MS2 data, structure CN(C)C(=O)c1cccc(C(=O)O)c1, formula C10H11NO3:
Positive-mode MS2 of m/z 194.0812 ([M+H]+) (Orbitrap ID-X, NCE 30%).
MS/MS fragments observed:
over 30%: 149.023 [C8H5O3+]
5 to 30%: 72.044 [C3H6NO+] / 176.070 [C10H10NO2+] / 194.081 [C10H12NO3+]
up to 5%: 121.028 [C7H5O2+] / 139.039
